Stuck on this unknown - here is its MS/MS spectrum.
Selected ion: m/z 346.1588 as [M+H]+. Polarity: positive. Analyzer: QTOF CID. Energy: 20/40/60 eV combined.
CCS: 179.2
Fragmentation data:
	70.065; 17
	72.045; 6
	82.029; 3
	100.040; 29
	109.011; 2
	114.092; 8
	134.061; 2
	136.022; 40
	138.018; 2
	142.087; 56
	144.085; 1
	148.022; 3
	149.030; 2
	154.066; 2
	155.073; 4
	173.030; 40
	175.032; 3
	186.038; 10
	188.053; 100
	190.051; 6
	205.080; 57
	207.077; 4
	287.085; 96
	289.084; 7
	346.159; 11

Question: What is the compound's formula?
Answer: C18H23N3O2S
Question: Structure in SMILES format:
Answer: CCCNC(=O)CCC(=O)N1CCCC1c1nc2ccccc2s1
